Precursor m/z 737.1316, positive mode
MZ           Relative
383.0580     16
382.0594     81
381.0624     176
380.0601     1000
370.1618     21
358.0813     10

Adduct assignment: [2M+Na]+. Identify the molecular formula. C13H13F2N5O3S. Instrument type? Bruker timsTOF Pro 2. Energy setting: 20 eV. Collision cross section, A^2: 251.9.
